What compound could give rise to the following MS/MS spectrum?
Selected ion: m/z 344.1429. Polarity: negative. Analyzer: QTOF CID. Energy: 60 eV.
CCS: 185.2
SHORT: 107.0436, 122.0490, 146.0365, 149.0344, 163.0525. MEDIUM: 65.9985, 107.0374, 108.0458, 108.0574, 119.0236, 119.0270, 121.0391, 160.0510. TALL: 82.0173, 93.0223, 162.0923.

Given [M+HCOO]-, one obtains M = 344.1429 - 44.9982 = 299.1447 Da.
formula_candidates=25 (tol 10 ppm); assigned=C14H19F2N3O2; error=+0.5 ppm; rdbe=6
Peak-by-peak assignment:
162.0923 C10H12NO-, loss of C5H8F2N2O3
160.0510 C8H6N3O-, loss of C7H14F2O3
108.0458 C6H6NO-, loss of C9H14F2N2O3
93.0223 C5H3NO-, loss of C10H17F2N2O3
82.0173 C3H2N2O-, loss of C12H18F2NO3
We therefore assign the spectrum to FC(F)CNC(=O)NCc1ccnc(OC2CCCC2)c1, a compound of formula C14H19F2N3O2.
Similar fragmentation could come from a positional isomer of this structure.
